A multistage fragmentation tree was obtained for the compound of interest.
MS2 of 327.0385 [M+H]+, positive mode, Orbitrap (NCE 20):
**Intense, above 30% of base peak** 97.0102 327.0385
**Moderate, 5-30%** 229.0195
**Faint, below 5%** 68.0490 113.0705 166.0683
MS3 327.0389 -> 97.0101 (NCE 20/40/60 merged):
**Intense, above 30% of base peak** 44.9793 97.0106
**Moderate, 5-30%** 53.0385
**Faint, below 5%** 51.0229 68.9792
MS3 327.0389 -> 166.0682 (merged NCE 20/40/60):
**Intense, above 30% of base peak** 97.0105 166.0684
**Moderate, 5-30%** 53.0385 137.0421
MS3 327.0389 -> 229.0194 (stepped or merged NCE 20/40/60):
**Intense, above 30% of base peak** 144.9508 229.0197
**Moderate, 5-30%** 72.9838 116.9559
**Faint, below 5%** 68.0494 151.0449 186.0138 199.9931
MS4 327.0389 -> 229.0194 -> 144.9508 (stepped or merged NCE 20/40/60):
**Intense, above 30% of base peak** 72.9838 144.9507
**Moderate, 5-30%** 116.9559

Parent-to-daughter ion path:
C14H16ClN2OS2+ -(C9H11ClN2OS)-> C5H5S+
C14H16ClN2OS2+ -(C5H4ClNOS)-> C9H12NS+
C14H16ClN2OS2+ -(C5H6S)-> C9H10ClN2OS+ -(C4H8N2)-> C5H2ClOS+
{"formula": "C14H15ClN2OS2", "smiles": "O=C(NC1CCN(Cc2ccsc2)C1)c1ccc(Cl)s1"}
